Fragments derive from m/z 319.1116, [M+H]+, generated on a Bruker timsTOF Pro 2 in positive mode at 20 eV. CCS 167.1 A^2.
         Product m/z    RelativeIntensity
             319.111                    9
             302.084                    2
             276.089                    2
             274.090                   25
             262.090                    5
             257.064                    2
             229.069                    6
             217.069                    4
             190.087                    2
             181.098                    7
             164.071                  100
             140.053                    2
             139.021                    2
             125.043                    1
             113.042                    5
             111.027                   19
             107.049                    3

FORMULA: C16H18N2O3S
NAME: N-{[3-(carbamoylmethoxy)phenyl]methyl}-2-(thiophen-2-yl)propanamide
SMILES: CC(C(=O)NCc1cccc(OCC(N)=O)c1)c1cccs1
